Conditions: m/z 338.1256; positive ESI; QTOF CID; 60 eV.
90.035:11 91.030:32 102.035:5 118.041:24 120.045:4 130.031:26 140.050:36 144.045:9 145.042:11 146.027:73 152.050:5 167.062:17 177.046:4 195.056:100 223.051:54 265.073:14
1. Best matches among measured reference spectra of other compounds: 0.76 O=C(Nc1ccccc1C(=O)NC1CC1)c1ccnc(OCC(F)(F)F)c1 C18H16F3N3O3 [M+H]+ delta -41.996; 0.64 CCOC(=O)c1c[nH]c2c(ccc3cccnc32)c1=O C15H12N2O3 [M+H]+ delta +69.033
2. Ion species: [M+H]+
3. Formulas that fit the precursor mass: C11H21Cl2N7O (-0.4 ppm), C17H15N5O3 (+2.5 ppm), C13H21ClFN3O4 (-6.3 ppm); 59 CHNOPSFCl formulas within 10 ppm
4. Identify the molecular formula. C17H15N5O3
5. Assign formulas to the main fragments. 223.051 C13H7N2O2+; 195.056 C12H7N2O+; 167.062 C11H7N2+; 130.031 C8H4NO+; 91.030 C5H3N2+
6. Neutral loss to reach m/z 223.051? C4H9N3O
7. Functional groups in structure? ester, amide, benzene ring, pyridine
8. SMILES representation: CCOC(=O)c1ccccc1NC(=O)c1ccnc(-n2cncn2)c1
